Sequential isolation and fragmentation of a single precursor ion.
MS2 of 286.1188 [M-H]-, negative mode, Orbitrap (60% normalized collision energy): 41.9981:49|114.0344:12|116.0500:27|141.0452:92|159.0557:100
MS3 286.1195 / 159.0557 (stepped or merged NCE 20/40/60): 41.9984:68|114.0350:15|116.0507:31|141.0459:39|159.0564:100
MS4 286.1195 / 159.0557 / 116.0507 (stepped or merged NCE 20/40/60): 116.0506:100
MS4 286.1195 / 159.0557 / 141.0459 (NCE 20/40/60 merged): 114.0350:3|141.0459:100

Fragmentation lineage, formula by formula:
C15H16N3O3-, minus C6H9NO2 gives C9H7N2O-, minus CHNO gives C8H6N-
C15H16N3O3-, minus C6H9NO2 gives C9H7N2O-, minus H2O gives C9H5N2-
FORMULA: C15H17N3O3
SMILES: NC(=O)C1(O)CCN(C(=O)c2cccc3cc[nH]c23)CC1
